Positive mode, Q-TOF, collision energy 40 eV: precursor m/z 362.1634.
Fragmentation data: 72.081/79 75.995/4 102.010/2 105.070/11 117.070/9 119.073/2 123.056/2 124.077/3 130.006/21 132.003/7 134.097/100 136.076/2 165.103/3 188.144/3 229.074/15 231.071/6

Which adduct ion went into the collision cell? [M+H]+. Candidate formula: C19H24ClN3O2. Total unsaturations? 9. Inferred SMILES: Cc1noc(Cl)c1CC(=O)NCC(C)(C)N1CCc2ccccc2C1. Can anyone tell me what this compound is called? 2-(5-chloro-3-methyl-1,2-oxazol-4-yl)-N-[2-methyl-2-(1,2,3,4-tetrahydroisoquinolin-2-yl)propyl]acetamide.
